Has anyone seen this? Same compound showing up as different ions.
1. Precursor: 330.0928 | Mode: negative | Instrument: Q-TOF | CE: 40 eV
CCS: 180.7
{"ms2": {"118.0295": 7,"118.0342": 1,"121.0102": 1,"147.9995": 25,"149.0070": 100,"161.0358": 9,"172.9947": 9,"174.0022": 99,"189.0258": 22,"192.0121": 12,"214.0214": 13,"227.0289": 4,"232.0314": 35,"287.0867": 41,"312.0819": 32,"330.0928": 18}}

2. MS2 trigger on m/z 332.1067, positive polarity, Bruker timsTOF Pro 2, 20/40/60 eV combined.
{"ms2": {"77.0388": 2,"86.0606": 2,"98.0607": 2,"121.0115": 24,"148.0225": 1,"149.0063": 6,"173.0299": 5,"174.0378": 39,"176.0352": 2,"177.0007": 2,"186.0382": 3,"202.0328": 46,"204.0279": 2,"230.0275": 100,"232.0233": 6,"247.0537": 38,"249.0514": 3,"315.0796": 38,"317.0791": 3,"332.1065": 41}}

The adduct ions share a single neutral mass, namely 331.1001 from 330.0928 as [M-H]-, 331.0994 from 332.1067 as [M+H]+.
Q: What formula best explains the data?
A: C16H17N3O3S
Q: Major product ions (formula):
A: from the [M+H]+ precursor, 315.0796 C16H15N2O3S+, 247.0537 C12H11N2O2S+, 230.0275 C12H8NO2S+, 202.0328 C11H8NOS+, 174.0378 C10H8NS+
Q: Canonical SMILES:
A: NC(=O)c1cc(-c2csc(CCN3CCCC3=O)n2)ccc1O
